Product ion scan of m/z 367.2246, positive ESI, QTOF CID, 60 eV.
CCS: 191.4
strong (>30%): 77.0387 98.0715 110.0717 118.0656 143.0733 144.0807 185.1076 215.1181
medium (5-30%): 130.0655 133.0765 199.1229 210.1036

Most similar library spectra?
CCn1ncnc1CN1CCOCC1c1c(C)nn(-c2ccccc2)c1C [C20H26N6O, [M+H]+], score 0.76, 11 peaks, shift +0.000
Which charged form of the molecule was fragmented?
[M+H]+
Mass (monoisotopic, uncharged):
366.2168
Formula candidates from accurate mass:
C20H26N6O (+1.4 ppm), C20H34N2S2 (+2.7 ppm), C15H26F4N6 (+5.0 ppm), C22H32F2S (-5.3 ppm); 38 CHNOPSFCl formulas within 10 ppm
Write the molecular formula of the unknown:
C20H26N6O
Candidate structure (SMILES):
CCc1nc(CN2CCOCC2c2c(C)nn(-c3ccccc3)c2C)n[nH]1
